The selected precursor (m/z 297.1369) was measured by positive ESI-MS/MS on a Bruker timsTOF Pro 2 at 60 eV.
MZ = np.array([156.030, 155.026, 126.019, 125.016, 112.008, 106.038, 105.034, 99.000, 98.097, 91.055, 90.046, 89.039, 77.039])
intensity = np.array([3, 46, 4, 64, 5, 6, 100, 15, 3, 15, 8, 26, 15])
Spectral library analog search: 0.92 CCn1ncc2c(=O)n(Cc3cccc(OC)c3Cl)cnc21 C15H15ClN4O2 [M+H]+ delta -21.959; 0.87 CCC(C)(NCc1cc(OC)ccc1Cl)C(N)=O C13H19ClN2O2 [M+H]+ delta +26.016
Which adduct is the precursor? [M+H]+
Possible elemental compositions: C15H21ClN2O2 (+1.6 ppm), C10H22Cl2N6 (+4.5 ppm), C13H25FO2S2 (+5.5 ppm); 31 CHNOPSFCl formulas within 10 ppm
MolecularFormula: C15H21ClN2O2
Assign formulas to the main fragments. 155.026 C8H8ClO+; 125.016 C7H6Cl+; 105.034 C7H5O+
Identify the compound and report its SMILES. COc1cccc(CN2CCCCC2(C)C(N)=O)c1Cl
